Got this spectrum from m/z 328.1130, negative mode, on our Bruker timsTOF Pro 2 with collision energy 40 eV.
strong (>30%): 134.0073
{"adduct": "[M-H]-", "neutral_mass": "329.1198", "candidate_formulas": "C10H19N9S2 (-0.6 ppm), C13H22ClF2NO4 (-0.8 ppm), C17H19N3O2S (+1.5 ppm), C12H17F2N7S (-9.6 ppm); 52 CHNOPSFCl formulas within 10 ppm", "formula": "C17H19N3O2S", "smiles": "O=C(NCc1nc2ccccc2s1)C1CCCN1C(=O)C1CC1"}
